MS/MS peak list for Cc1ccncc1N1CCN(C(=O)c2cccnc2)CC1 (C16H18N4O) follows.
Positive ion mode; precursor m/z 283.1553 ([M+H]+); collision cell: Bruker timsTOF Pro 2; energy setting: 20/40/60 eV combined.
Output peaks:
abundant: 283.1565 [C16H19N4O+] 106.0293 [C6H4NO+]
less abundant: 78.0347 [C5H4N+] 108.0449 [C6H6NO+] 176.1190 [C10H14N3+]
low abundance: 121.0766 [C7H9N2+] 135.0923 [C8H11N2+]
